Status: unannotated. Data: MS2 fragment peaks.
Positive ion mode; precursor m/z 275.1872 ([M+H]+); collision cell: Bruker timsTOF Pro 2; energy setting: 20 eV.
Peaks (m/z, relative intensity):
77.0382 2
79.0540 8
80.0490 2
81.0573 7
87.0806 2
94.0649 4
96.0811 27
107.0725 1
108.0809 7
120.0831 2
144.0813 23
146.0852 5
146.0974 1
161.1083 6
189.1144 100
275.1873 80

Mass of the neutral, [M+H]+ basis: 275.1872 - 1.0073 = 274.1799 Da
Formula: C15H22N4O, +2.1 ppm, RDBE 7 (one of 8 candidates at 10 ppm).
Interpretation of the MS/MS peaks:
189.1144 C10H13N4+, loss of C5H10O
96.0811 C6H10N+, loss of C9H13N3O
81.0573 C5H7N+, loss of C10H16N3O
79.0540 C6H7+, loss of C9H16N4O
Fragment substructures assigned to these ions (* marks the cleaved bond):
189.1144 *NCc1cn(-c2ccccc2C)nn1
96.0811 *CNC(CC)C(*)C
79.0540 *c1ccccc1*
Compound: 3-({[1-(2-methylphenyl)-1H-1,2,3-triazol-4-yl]methyl}amino)pentan-2-ol. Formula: C15H22N4O. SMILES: CCC(NCc1cn(-c2ccccc2C)nn1)C(C)O.
